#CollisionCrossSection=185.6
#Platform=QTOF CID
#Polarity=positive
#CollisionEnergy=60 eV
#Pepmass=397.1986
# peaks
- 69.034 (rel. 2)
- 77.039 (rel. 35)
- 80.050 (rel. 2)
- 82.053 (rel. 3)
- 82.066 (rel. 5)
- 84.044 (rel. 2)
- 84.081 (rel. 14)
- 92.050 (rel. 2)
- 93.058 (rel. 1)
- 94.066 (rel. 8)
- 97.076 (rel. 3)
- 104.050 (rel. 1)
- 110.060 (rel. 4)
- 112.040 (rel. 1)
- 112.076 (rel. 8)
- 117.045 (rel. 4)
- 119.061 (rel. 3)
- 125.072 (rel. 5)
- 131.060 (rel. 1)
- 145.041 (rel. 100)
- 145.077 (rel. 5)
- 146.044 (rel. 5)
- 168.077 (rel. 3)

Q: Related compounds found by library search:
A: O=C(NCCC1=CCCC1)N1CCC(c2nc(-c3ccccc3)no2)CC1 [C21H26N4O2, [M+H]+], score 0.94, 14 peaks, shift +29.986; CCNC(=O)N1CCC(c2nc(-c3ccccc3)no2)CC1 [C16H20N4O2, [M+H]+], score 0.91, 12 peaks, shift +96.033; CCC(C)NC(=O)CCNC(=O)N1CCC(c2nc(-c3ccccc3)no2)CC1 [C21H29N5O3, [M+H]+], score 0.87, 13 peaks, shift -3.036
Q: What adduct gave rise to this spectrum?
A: [M+H]+
Q: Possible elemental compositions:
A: C17H33O8P (0.0 ppm), C20H24N6O3 (+0.8 ppm), C13H29FN8OS2 (+5.9 ppm), C17H34ClN2O4P (-7.9 ppm); 87 CHNOPSFCl formulas within 10 ppm
Q: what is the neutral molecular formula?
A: C20H24N6O3
Q: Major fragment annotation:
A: 145.041 C8H5N2O+; 84.081 C5H10N+; 77.039 C6H5+
Q: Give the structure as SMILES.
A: Cc1noc(CCCNC(=O)N2CCC(c3nc(-c4ccccc4)no3)CC2)n1
